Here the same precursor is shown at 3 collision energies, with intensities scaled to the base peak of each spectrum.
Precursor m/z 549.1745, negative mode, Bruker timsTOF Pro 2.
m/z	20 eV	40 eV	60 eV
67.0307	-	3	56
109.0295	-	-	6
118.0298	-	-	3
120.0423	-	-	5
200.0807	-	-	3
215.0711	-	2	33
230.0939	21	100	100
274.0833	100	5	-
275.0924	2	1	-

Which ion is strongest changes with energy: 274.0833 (C13H12N3O4-) at the low end, 230.0939 (C12H12N3O2-) at the high end.
So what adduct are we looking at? [2M-H]-. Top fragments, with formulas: 274.0833 C13H12N3O4-, 230.0939 C12H12N3O2-, 67.0307 C3H3N2-. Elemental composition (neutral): C13H13N3O4. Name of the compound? 2-methoxy-5-{[(1H-pyrazol-4-yl)formamido]methyl}benzoic acid. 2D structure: COc1ccc(CNC(=O)c2cn[nH]c2)cc1C(=O)O.
